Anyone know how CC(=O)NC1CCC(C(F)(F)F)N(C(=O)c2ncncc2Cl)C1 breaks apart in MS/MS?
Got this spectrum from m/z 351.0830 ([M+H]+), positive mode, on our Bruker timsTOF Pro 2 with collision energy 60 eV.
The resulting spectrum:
112.991;1000  85.980;952  152.069;197[C6H9F3N+]  115.036;168  95.030;144  115.006;90  140.985;53[C5H2ClN2O+]  124.037;43[C4H5F3N+]  178.049;42[C7H7F3NO+]  85.045;41  195.076;37  98.022;34[C2H3F3N+]  168.063;32[C6H9F3NO+]  150.054;31[C8H8NO2+]  210.025;24  130.047;22  83.031;21
CCS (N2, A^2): 166.3
